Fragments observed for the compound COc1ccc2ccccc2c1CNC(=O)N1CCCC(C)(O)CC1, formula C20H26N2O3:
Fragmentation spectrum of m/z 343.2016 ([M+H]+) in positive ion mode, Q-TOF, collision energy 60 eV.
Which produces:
m/z:
141.0703 115.0548 112.1125 83.0862 95.0862 88.0402 128.0623 171.0807 96.0824 70.0661 110.0971 84.0828
intensity:
100 43 12 7 6 6 5 4 4 3 2 2
assignment:
[C11H9+] [C9H7+] [C7H14N+] [C6H11+] [C7H11+] - [C10H8+] [C12H11O+] [C6H10N+] [C4H8N+] [C7H12N+] [C5H10N+]
CCS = 180.4
